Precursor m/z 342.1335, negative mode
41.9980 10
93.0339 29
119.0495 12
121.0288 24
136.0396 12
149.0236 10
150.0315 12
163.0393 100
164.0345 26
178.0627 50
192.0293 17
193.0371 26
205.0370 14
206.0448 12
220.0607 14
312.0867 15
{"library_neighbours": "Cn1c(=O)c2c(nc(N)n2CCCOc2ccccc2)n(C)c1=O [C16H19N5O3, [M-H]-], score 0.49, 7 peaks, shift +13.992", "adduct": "[M-H]-", "candidate_formulas": "C13H22N5O4P (-0.5 ppm), C13H30NO3PS2 (+0.9 ppm), C19H21NO5 (-3.5 ppm), C14H25Cl2F2N3 (+4.1 ppm); 29 CHNOPSFCl formulas within 5 ppm", "formula": "C19H21NO5", "fragments": "178.0627 C10H10O3-; 163.0393 C9H7O3-; 93.0339 C6H5O-", "class": "Cinnamic acids and derivatives", "smiles": "COc1cc(C=CC(=O)NCCc2ccc(O)cc2)cc(OC)c1O", "name": "N-Trans-Sinapoyltyramine", "reported_from": "Raphanus sativus, Lindera glauca", "instrument": "Orbitrap ID-X", "collision_energy": "60% (normalized)"}
